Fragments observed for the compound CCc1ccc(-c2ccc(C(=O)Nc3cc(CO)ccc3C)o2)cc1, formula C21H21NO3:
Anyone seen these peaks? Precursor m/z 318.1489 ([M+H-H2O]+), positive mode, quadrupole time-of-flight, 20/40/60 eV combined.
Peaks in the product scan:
79.054 <6> (C6H7+); 115.055 <4> (C9H7+); 127.054 <4> (C10H7+); 128.063 <36> (C10H8+); 133.065 <15> (C9H9O+); 135.081 <5>; 143.086 <100> (C11H11+); 146.061 <12> (C9H8NO+); 173.097 <7> (C12H13O+); 184.076 <6> (C12H10NO+); 199.076 <75> (C13H11O2+); 290.155 <8> (C20H20NO+); 318.149 <15> (C21H20NO2+)
Ion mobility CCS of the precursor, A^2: 182.3
